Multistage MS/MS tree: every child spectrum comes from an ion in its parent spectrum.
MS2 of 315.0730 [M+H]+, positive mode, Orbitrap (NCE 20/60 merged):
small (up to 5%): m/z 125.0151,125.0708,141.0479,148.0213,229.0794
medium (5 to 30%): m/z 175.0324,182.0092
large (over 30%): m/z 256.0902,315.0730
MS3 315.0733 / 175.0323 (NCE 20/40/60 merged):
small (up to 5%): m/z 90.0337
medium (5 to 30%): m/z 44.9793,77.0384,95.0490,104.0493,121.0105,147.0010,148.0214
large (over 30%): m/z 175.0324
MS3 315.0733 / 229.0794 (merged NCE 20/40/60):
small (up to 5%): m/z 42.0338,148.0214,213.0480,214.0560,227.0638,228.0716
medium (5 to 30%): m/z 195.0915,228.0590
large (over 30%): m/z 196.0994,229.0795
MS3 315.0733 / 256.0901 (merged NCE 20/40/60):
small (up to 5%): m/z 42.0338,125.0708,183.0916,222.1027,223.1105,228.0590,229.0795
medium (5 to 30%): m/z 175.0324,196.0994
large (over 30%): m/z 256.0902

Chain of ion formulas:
C15H15N4S2+, minus C6H8N2S gives C9H7N2S+
C15H15N4S2+, minus CHNS gives C14H14N3S+
Molecular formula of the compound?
C15H14N4S2
What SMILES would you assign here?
Cc1cc(C)nc(Sc2ncnc3sc4c(c23)CCC4)n1
